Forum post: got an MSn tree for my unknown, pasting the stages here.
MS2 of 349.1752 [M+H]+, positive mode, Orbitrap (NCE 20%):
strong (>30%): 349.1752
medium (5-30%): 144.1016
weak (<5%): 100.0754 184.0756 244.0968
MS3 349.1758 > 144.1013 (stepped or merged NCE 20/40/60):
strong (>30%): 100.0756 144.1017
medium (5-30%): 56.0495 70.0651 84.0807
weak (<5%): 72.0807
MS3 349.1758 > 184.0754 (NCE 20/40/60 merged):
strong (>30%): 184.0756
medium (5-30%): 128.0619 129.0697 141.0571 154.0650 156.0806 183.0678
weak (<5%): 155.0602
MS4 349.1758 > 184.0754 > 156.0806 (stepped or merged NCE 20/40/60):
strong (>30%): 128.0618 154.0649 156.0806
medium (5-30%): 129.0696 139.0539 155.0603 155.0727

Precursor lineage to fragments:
C18H25N2O5+ -(C11H11NO3)-> C7H14NO2+
C18H25N2O5+ -(C6H15NO4)-> C12H10NO+ -(CO)-> C11H10N+
1. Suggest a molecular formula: C18H24N2O5
2. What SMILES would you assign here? COC(=O)Cc1c[nH]c2ccc(OCC(O)CN3CCOCC3)cc12
